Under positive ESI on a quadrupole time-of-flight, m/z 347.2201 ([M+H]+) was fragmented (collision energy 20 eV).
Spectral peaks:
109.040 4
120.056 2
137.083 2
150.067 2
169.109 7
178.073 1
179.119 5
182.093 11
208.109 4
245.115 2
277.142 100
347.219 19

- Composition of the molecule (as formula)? C17H26N6O2
- Write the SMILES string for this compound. CCC(CC)n1nc(C)cc1C(=O)N1CC(OC)CC1c1ncn[nH]1
